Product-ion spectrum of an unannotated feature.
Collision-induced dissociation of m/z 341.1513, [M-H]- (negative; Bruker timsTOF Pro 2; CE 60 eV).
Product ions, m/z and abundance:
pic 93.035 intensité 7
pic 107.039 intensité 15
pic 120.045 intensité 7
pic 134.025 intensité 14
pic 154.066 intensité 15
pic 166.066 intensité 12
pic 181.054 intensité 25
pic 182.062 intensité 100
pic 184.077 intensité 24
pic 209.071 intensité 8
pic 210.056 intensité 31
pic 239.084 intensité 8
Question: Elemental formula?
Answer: C19H22N2O4
Question: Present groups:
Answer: amide; alcohol; methoxy; aniline nitrogen; benzene ring
Question: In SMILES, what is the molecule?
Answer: COc1ccccc1Nc1ccccc1C(=O)NCC1(O)CCOC1
Question: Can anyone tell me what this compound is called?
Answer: N-[(3-hydroxyoxolan-3-yl)methyl]-2-[(2-methoxyphenyl)amino]benzamide
